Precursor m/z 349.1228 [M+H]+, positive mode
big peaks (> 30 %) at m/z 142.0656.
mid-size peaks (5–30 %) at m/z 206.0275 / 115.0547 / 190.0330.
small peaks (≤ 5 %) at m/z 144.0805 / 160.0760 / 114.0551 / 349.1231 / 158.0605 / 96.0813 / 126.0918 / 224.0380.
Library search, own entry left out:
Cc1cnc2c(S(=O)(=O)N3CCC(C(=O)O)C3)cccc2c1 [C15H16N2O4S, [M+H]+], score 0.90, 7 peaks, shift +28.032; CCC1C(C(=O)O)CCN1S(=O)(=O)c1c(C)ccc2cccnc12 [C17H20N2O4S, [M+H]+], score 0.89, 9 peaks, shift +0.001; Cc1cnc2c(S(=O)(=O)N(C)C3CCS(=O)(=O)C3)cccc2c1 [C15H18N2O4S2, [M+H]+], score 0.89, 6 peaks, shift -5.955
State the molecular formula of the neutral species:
C17H20N2O4S
Annotated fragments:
206.0275 C10H8NO2S+, 190.0330 C10H8NOS+, 144.0805 C10H10N+, 142.0656 C10H8N+
In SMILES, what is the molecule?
CCC1C(C(=O)O)CCN1S(=O)(=O)c1cccc2ccc(C)nc12
Which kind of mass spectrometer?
Bruker timsTOF Pro 2
Collision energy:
40 eV
Collision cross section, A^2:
175.9
